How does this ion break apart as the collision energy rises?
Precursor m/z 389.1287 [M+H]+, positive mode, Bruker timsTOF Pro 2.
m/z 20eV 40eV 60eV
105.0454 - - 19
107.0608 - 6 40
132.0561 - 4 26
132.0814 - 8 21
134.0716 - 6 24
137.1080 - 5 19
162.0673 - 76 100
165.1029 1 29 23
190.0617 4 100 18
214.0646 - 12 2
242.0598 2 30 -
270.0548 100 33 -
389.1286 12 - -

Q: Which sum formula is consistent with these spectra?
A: C18H20N4O4S
Q: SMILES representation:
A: C1CN(S(C)(=O)=O)Cc2ncn(CC(=O)N3CCc4ccccc43)c(=O)c21
Q: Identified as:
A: 3-[2-(2,3-dihydro-1H-indol-1-yl)-2-oxoethyl]-7-methanesulfonyl-3H,4H,5H,6H,7H,8H-pyrido[3,4-d]pyrimidin-4-one
